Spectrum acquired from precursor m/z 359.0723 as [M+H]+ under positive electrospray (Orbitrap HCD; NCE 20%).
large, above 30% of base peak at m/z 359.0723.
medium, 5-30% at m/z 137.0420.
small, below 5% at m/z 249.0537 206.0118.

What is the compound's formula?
C17H15ClN4OS
Substructure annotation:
amide; thioether; benzene ring; aryl chloride
Identify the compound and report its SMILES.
C(CNC(=O)c1cc(-n2cnnc2)ccc1Cl)Sc1ccccc1
